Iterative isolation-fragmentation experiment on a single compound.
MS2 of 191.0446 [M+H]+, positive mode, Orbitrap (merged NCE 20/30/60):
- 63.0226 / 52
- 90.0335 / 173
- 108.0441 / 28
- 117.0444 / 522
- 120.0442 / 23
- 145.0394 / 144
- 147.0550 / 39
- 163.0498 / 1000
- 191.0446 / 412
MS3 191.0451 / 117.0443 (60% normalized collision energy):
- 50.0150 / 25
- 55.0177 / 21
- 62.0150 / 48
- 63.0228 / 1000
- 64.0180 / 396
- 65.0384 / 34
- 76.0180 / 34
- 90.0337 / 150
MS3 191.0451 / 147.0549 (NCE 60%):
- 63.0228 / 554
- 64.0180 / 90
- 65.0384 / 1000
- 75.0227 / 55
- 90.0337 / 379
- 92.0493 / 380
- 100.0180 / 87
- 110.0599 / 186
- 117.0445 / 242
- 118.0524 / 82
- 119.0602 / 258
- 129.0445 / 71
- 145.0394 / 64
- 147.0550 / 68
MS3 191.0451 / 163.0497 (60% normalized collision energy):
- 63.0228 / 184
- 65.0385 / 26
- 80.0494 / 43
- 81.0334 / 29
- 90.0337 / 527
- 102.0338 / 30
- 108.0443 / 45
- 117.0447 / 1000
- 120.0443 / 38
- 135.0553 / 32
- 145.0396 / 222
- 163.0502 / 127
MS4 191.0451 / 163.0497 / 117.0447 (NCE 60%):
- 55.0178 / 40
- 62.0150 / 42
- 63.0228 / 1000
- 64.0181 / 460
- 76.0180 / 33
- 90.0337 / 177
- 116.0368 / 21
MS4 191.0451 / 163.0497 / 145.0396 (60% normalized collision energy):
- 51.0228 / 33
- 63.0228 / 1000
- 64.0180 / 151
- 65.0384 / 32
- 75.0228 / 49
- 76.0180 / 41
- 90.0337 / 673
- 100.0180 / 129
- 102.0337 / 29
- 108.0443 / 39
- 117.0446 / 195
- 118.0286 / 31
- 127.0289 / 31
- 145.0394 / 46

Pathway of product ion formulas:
C9H7N2O3+, minus C2H2O3 gives C7H5N2+
C9H7N2O3+, minus CO2 gives C8H7N2O+
C9H7N2O3+, minus CO gives C8H7N2O2+, minus CH2O2 gives C7H5N2+
C9H7N2O3+, minus CO gives C8H7N2O2+, minus H2O gives C8H5N2O+
Formula: C9H6N2O3
Smiles: O=C(O)c1ccc2c(=O)[nH]ccc2n1
